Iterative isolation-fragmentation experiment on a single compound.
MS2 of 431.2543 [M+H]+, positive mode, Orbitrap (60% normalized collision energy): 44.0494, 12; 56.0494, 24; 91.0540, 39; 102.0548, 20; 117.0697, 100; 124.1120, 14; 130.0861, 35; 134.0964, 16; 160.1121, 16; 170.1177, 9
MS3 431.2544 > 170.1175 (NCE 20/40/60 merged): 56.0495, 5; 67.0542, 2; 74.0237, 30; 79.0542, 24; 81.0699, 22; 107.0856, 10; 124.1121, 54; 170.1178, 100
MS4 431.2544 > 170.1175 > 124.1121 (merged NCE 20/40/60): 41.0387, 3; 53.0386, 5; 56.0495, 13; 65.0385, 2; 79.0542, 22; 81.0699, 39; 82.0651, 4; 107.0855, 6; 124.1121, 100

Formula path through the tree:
C24H35N2O5+ -(C15H19NO3)-> C9H16NO2+ -(CH2O2)-> C8H14N+
1. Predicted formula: C24H34N2O5
2. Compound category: Amino acids, peptides, and analogues
3. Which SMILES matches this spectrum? CCOC(=O)C(CCc1ccccc1)NC(C)C(=O)N1C(C(=O)O)CC2CCCCC21
4. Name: trandolapril
